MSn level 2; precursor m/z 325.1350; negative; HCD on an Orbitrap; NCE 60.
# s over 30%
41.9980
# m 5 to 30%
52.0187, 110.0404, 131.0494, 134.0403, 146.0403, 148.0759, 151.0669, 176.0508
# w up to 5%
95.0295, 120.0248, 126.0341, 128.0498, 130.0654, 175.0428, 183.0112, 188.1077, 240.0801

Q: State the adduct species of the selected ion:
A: [M-H]-
Q: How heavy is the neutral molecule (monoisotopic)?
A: 326.1431
Q: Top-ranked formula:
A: C19H19FN2O2
Q: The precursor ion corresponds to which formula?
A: C19H18FN2O2-
Q: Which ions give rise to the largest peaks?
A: 148.0759 C9H10NO-, 146.0403 C9H5FN-, 41.9980 CNO-
Q: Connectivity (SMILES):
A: O=C(CCc1ccccc1)NC1CC(=O)N(c2ccc(F)cc2)C1
